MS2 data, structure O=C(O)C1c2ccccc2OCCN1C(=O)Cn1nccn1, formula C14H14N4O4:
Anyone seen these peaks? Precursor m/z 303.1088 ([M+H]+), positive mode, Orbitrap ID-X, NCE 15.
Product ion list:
abundant (> 30 %): 257.103 [C13H13N4O2+]
less abundant (5–30 %): 148.076 [C9H10NO+],153.077 [C6H9N4O+]
low abundance (≤ 5 %): 133.028 [C8H5O2+]
